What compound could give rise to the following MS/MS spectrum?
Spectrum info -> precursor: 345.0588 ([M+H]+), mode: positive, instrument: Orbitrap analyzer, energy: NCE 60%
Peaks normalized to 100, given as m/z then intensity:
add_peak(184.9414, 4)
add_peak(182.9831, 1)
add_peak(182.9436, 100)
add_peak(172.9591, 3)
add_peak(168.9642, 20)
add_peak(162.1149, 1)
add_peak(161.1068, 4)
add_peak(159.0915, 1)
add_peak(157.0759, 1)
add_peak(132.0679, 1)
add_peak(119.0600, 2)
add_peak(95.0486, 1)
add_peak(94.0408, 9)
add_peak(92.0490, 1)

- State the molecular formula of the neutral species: C17H17BrN2O
- Candidate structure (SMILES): O=C(Nc1ccccc1N1CCCC1)c1ccccc1Br
